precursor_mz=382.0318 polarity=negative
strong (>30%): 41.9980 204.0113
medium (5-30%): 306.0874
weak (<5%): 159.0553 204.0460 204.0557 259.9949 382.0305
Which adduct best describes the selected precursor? [M-H]-
Neutral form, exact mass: 383.0398
Molecular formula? C18H13N3O3S2
Which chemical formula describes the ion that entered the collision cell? C18H12N3O3S2-
Identify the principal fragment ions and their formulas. 41.9980 CNO-
What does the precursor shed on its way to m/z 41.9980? C17H12N2O2S2
Translate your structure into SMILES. O=C1NC(c2ccc3c(c2)OCO3)Nc2c1sc(=S)n2-c1ccccc1
Instrument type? Orbitrap ID-X
Energy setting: NCE 30
